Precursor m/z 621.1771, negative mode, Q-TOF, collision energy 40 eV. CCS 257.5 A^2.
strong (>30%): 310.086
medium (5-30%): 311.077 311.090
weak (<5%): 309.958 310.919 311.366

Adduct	[2M-H]-
Formula	C15H18ClNO4
